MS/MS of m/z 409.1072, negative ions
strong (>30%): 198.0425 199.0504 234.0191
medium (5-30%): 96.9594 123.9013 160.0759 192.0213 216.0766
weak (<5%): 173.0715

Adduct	[M-H]-
Neutral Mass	410.1146
Candidate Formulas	C21H19ClN4O3 (-0.2 ppm), C20H23ClO7 (+3.0 ppm), C19H18N6O3S (-4.0 ppm); 111 CHNOPSFCl formulas within 5 ppm
Formula	C21H19ClN4O3
Smiles	C(C)(=NNC(=O)c1c(-c2ccccc2Cl)noc1C)c1cccc(NC(C)=O)c1
Name	N-[3-(N-{[3-(2-chlorophenyl)-5-methyl-4-isoxazolyl]carbonyl}ethanehydrazonoyl)phenyl]acetamide
Instrument	Orbitrap ID-X
Collision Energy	NCE 30
